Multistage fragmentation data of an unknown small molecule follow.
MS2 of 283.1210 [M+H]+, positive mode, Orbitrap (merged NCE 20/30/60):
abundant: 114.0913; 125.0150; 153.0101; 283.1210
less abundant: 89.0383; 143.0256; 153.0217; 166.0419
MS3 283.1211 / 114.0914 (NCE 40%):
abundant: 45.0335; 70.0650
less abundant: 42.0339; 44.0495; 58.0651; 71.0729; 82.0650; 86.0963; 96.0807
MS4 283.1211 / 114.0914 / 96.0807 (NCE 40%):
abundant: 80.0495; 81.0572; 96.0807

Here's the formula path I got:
C14H20ClN2O2+, minus C8H8ClNO gives C6H12NO+, minus H2O gives C6H10N+
What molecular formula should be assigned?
C14H19ClN2O2
Propose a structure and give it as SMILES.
Cc1ccc(C(=O)NCC2CN(C)CCO2)cc1Cl
